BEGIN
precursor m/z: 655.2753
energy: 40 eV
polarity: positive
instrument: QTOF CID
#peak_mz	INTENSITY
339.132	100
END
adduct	[2M+Na]+
neutral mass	316.1423
formula	C17H20N2O4
fragments	339.132 C17H20N2NaO4+
